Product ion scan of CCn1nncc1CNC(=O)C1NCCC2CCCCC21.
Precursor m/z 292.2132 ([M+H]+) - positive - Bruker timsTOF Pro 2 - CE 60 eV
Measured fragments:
67.055 | 9 "C5H7+"
79.055 | 10 "C6H7+"
81.070 | 23 "C6H9+"
91.054 | 5 "C7H7+"
95.086 | 6 "C7H11+"
107.086 | 5 "C8H11+"
109.102 | 100 "C8H13+"
138.129 | 93 "C9H16N+"
